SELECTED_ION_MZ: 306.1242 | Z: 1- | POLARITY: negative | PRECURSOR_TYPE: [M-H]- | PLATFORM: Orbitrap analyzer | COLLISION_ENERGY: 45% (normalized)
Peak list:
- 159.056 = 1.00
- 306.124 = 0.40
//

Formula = C18H17N3O2
Smiles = Cc1ccc2c(=O)c(C(=O)Nc3ccc(C)c(C)c3)c[nH]c2n1
